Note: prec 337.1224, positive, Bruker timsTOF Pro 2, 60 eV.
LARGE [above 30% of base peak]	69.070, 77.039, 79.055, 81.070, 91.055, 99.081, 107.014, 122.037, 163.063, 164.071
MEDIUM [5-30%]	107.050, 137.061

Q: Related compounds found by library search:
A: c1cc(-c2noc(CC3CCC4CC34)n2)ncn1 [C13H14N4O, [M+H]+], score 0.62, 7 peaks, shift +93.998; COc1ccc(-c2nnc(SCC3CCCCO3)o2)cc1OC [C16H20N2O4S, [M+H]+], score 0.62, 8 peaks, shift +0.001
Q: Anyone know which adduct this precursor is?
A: [M+H]+
Q: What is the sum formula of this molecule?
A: C16H20N2O4S
Q: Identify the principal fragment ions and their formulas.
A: 122.037 C7H6O2+; 99.081 C6H11O+; 77.039 C6H5+
Q: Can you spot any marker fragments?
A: 77.039 = phenyl
Q: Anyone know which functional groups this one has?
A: methoxy, thioether, benzene ring
Q: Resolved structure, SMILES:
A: COc1cc(OC)cc(-c2nnc(SCC3CCOCC3)o2)c1
